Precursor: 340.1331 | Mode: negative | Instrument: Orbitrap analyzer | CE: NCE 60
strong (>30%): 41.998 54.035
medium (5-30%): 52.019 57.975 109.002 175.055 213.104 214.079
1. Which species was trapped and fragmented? [M-H]-
2. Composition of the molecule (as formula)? C16H16FN7O
3. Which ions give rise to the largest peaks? 214.079 C12H9FN3-; 54.035 C3H4N-; 52.019 C3H2N-; 41.998 CNO-
4. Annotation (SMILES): Cn1nncc1C(=O)NC1CCc2nnc(-c3ccc(F)cc3)n2C1
